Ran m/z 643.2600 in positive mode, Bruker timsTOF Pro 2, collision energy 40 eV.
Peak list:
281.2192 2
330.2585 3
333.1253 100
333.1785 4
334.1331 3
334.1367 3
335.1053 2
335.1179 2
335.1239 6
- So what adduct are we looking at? [2M+Na]+
- Give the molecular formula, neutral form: C15H22N2O3S
- Formula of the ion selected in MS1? C30H44N4NaO6S2+
